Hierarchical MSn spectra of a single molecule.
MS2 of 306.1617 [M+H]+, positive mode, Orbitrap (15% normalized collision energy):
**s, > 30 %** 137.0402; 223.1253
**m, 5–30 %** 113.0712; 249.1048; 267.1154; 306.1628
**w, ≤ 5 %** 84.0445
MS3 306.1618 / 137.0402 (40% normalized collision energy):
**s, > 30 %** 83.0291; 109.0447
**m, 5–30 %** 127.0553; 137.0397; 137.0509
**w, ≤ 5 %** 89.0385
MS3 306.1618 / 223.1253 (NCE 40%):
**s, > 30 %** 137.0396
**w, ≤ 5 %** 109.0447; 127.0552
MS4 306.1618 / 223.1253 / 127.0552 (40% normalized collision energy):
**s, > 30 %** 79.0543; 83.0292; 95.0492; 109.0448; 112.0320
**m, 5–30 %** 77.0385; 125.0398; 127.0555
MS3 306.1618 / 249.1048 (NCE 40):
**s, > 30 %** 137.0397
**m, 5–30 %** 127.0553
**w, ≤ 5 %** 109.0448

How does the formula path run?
C16H21FN3O2+, minus C8H15N3O gives C8H6FO+
C16H21FN3O2+, minus C4H5NO gives C12H16FN2O+
C16H21FN3O2+, minus C3H7N gives C13H14FN2O2+
Formula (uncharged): C16H20FN3O2. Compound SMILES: c1c(C(=O)N2CCN(C(=O)NC3CC3)CC2)ccc(C)c1F.
